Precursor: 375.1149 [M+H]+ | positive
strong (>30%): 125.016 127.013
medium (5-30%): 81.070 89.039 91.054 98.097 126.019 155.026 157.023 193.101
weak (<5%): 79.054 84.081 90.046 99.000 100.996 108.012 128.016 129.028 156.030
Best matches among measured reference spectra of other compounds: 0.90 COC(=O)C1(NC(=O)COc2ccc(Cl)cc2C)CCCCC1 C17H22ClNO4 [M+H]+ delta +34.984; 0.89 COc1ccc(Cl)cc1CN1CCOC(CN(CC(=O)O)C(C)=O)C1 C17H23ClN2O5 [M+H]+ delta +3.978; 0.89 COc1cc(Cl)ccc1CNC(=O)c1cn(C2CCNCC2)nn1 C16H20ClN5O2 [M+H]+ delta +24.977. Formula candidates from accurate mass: C9H23ClN8O2S2 (+0.6 ppm), C16H23ClN2O4S (+2.5 ppm), C22H18N2O2S (-3.4 ppm), C13H18F4N2O6 (-6.6 ppm), C12H16ClF5N6 (+8.3 ppm); 136 CHNOPSFCl formulas within 10 ppm. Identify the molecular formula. C16H23ClN2O4S. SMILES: COc1ccc(Cl)cc1CC(=O)N1CCCCC1CNS(C)(=O)=O. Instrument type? Bruker timsTOF Pro 2. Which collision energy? 60 eV. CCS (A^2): 181.1.
